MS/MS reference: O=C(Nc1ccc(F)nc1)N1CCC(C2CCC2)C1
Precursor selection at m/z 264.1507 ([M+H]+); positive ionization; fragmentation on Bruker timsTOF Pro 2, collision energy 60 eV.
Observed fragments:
76.0189=12 84.0250=11 91.0299=38 96.0250=8 [C5H3FN+] 111.0361=3 [C5H4FN2+] 119.0251=100 [C6H3N2O+] 137.0355=8 139.0313=71 [C6H4FN2O+]
